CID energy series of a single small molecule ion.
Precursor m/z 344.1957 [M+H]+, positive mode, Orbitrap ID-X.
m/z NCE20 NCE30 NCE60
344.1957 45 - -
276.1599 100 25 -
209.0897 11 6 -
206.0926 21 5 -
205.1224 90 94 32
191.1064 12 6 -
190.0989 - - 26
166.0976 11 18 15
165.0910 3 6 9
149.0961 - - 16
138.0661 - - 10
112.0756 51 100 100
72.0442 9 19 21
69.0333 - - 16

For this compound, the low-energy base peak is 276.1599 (C16H22NO3+) and the high-energy base peak is 112.0756 (C6H10NO+).
1. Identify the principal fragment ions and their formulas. 276.1599 C16H22NO3+, 206.0926 C10H12N3O2+, 205.1224 C13H17O2+, 191.1064 C12H15O2+, 190.0989 C12H14O2+, 166.0976 C8H12N3O+, 149.0961 C10H13O+, 138.0661 C6H8N3O+
2. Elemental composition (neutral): C19H25N3O3
3. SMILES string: Cc1c(C)c2c(c(C)c1O)CCC(C)(C(=O)NCCn1cccn1)O2
